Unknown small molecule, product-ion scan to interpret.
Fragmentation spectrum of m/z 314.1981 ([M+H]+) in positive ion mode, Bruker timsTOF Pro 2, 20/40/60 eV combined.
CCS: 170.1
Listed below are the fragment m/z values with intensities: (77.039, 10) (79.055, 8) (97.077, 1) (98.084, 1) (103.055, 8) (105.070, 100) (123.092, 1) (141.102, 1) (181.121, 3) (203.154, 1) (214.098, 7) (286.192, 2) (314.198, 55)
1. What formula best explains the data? C17H23N5O
2. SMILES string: Cc1ccccc1CN1CCCN(C(=O)Cn2ccnn2)CC1
